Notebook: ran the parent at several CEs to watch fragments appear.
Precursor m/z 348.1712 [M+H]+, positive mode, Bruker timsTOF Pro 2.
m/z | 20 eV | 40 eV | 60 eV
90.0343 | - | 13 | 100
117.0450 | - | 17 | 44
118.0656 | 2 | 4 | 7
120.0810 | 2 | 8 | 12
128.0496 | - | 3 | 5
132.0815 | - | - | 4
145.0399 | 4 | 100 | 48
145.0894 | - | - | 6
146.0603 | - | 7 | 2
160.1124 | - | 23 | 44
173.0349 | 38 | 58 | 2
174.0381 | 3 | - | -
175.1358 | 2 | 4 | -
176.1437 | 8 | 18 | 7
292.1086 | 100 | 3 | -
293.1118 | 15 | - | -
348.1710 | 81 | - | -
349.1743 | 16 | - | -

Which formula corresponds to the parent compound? C21H21N3O2. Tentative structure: CC(C)(C)c1ccc2c(c1)CCN2C(=O)c1n[nH]c(=O)c2ccccc12.
